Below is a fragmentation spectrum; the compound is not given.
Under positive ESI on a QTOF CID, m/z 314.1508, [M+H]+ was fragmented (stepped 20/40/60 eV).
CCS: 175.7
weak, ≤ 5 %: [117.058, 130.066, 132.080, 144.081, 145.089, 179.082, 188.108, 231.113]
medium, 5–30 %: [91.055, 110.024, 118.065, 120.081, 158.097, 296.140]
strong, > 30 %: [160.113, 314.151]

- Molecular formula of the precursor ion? C17H20N3O3+
- Note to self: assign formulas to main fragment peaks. 296.140 C17H18N3O2+, 160.113 C11H14N+, 118.065 C8H8N+, 110.024 C5H4NO2+, 91.055 C7H7+
- Which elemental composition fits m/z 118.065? C8H8N+
- What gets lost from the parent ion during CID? H2O (water) to 296.140
- Give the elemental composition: C17H19N3O3
- Rings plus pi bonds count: 10
- Putative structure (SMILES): Cc1ccc(N2CCCC(NC(=O)c3cc(C)on3)C2=O)cc1
- Give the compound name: 5-methyl-N-[1-(4-methylphenyl)-2-oxopiperidin-3-yl]-1,2-oxazole-3-carboxamide
